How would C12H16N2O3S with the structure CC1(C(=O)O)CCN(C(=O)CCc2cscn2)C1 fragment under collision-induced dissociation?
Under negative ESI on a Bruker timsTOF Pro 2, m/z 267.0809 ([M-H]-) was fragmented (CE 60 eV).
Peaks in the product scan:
69.988 / 4; 82.996 / 20 C4H3S-;
83.993 / 8 C3H2NS-; 85.012 / 43;
86.007 / 3 C3H4NS-; 96.999 / 100 C4H3NS-;
99.015 / 5 C4H5NS-; 110.007 / 23 C5H4NS-;
111.017 / 2; 112.021 / 10 C5H6NS-;
112.028 / 3; 112.032 / 3;
126.001 / 44; 127.009 / 17;
128.018 / 15; 128.072 / 16 C6H10NO2-
Collision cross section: 160.3
